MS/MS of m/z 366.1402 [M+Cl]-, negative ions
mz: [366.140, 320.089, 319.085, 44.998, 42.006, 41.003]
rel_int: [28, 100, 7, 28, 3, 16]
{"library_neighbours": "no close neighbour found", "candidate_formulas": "C15H23F2N3O3 (+0.2 ppm), C12H28Cl2FN5 (+0.7 ppm), C10H24ClF2N7O (+2.7 ppm), C18H25N3OS (-3.1 ppm); 18 CHNOPSFCl formulas within 5 ppm", "formula": "C15H23F2N3O3", "rdbe": "5", "smiles": "C1OCCC2(C(=O)NC)CN(C(=O)NC3CCC(F)(F)C3)CC12", "instrument": "Orbitrap ID-X", "collision_energy": "NCE 20%"}
